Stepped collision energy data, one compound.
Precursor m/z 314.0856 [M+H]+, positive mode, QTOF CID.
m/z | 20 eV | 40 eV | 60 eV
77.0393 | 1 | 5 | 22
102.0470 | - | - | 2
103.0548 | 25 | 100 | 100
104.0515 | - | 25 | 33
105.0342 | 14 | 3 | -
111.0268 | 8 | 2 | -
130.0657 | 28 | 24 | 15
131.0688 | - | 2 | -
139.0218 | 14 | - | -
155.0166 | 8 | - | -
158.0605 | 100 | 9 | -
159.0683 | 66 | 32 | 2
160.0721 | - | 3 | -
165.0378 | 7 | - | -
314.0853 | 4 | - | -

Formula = C17H15NO3S
Smiles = COc1ccccc1S(=O)Cc1coc(-c2ccccc2)n1
